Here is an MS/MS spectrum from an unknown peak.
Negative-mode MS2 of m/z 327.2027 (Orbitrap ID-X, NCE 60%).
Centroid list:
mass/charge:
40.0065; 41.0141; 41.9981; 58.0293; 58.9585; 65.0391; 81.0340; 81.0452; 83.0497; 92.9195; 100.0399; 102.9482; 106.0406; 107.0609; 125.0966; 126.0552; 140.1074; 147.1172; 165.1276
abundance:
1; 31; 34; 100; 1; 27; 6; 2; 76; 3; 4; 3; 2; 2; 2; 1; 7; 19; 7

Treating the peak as [M-H]- leaves a neutral of 327.2027 + 1.0073 = 328.2100 Da.
formula_candidates=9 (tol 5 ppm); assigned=C15H28N4O4; error=-3.3 ppm; rdbe=4
Here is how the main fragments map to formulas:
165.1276 C11H17O-, loss of C4H10N4O3
140.1074 C8H14NO-, loss of C7H13N3O3
83.0497 C5H7O-, loss of C10H20N4O3
81.0340 C5H5O-, loss of C10H22N4O3
58.0293 C2H4NO-, loss of C13H23N3O3
41.9981 CNO-, loss of C14H27N3O3; cyanate
41.0141 CHN2-, loss of C14H26N2O4
Here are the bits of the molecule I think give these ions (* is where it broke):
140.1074 *C(NC(C)=O)C(CC)CC
58.0293 *NC(C)=O
Identified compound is Peramivir; C15H28N4O4; CCC(CC)C(NC(C)=O)C1C(N=C(N)N)CC(C(=O)O)C1O
How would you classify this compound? Carboxylic acids and derivatives / Amino acids, peptides, and analogues
